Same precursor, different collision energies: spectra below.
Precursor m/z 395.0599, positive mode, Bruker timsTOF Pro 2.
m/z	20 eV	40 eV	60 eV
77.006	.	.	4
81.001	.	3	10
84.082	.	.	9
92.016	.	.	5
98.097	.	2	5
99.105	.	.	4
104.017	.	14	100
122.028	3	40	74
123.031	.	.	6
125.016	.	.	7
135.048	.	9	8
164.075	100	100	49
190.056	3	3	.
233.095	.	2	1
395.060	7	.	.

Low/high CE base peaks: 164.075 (C6H14NO2S+) / 104.017 (C3H6NOS+).
1. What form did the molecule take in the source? [M+H]+
2. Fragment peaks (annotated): 164.075 C6H14NO2S+, 122.028 C3H8NO2S+, 104.017 C3H6NOS+
3. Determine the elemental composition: C15H20Cl2N2O4S
4. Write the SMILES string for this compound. CC1CCN(C(=O)NCCOc2ccc(Cl)c(Cl)c2)CCS1(=O)=O
